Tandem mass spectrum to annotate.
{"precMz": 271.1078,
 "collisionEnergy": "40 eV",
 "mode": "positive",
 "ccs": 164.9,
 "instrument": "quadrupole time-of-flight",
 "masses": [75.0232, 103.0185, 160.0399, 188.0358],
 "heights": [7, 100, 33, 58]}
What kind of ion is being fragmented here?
[M+H-H2O]+
Annotated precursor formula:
C15H15N2O3+
m/z 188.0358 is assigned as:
C10H6NO3+
What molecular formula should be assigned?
C15H16N2O4
Anyone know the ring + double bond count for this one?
9
Output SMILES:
C1C(NC(=O)c2ccc3c(c2)C(=O)N(C)C3=O)CC1(C)O
